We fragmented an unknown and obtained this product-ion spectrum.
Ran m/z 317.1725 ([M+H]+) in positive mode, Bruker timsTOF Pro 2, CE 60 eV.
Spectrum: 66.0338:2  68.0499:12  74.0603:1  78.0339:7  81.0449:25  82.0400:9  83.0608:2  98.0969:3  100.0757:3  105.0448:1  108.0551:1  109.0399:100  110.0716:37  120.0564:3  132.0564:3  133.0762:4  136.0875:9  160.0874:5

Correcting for [M+H]+, the parent compound comes out at 317.1725 - 1.0073 = 316.1652 Da.
Elemental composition C15H20N6O2 (+1.4 ppm, RDBE 9), picked from 31 formulas within 10 ppm.
Annotated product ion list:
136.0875 C7H10N3+, loss of C8H11N3O2
110.0716 C5H8N3+, loss of C10H13N3O2
109.0399 C5H5N2O+, loss of C10H16N4O
82.0400 C3H4N3+, loss of C12H17N3O2
81.0449 C4H5N2+, loss of C11H16N4O2
78.0339 C5H4N+, loss of C10H17N5O2
68.0499 C4H6N+, loss of C11H15N5O2
Proposed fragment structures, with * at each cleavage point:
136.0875 *CC(*)c1nc(C2CC2)n[nH]1
110.0716 *c1nc(C2CC2)n[nH]1
109.0399 *C(=O)c1c[nH]c(C)n1
81.0449 *c1c[nH]c(C)n1
Verdict: COC1CC(c2nc(C3CC3)n[nH]2)N(C(=O)c2c[nH]c(C)n2)C1 (formula C15H20N6O2).
